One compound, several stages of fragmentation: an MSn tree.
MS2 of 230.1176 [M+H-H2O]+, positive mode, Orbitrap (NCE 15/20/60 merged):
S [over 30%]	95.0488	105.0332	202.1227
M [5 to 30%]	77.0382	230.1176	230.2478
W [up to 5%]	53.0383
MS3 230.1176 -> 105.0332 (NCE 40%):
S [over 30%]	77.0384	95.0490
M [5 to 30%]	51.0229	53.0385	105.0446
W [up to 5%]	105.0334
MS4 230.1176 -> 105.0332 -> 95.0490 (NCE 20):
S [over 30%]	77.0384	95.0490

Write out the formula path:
C14H16NO2+ -(C7H11NO)-> C7H5O+
Best-fit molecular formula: C14H17NO3. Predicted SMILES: CC1(C(=O)O)CCCN(C(=O)c2ccccc2)C1.
